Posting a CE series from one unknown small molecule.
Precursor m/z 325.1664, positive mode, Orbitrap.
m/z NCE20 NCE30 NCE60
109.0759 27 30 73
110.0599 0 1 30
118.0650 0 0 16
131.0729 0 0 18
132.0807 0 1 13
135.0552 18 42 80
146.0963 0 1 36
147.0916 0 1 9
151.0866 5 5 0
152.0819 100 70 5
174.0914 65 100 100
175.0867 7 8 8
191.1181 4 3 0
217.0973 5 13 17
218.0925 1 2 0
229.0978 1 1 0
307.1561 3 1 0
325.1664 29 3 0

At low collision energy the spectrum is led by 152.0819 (C7H10N3O+); at high energy, 174.0914 (C11H12NO+) takes over.
{"adduct": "[M+H]+", "fragments": "217.0973 C12H13N2O2+, 174.0914 C11H12NO+, 152.0819 C7H10N3O+, 146.0963 C10H12N+, 135.0552 C7H7N2O+, 132.0807 C9H10N+, 131.0729 C9H9N+, 118.0650 C8H8N+", "formula": "C18H20N4O2", "smiles": "Cc1ccc(N2CC(NC(=O)Nc3cccc(C)n3)CC2=O)cc1"}
